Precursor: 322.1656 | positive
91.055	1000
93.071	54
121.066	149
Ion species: [M+H]+
If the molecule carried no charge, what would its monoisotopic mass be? 321.1576
What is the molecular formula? C17H23NO5
Tentative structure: COc1ccccc1CC(=O)N(CCC(=O)O)C1CCOCC1
Instrument: Bruker timsTOF Pro 2
CE: 60 eV
Collision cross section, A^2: 173.7
